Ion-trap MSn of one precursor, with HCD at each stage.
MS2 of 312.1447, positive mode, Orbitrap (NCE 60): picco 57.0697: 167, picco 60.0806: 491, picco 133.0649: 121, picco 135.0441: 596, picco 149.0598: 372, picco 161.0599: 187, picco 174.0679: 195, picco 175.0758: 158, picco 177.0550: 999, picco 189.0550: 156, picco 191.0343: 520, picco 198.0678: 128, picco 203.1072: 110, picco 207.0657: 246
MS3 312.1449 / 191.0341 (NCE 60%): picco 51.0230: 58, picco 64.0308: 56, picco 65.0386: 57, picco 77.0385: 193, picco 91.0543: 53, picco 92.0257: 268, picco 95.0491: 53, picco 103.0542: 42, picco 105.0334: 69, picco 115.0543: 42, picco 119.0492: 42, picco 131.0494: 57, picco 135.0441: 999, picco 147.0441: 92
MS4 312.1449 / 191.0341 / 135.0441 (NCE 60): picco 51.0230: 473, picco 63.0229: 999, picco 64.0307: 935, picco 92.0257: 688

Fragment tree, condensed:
C15H22NO6+, minus C5H15NO2 gives C10H7O4+, minus C2O2 gives C8H7O2+
{"adduct": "[M+NH4]+", "formula": "C15H18O6", "class": "Isocoumarins and derivatives", "name": "3-(2,4-dihydroxypentyl)-8-hydroxy-6-methoxyisochromen-1-one", "smiles": "C(O)(Cc1cc2cc(OC)cc(O)c2c(=O)o1)CC(C)O"}
